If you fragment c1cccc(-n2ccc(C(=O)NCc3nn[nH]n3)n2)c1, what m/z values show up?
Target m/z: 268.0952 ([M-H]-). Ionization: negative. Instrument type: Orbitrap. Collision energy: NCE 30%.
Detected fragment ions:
Small (up to 5%): 225.077
Medium (5 to 30%): 268.094
Large (over 30%): 41.998 42.009 143.061 186.067
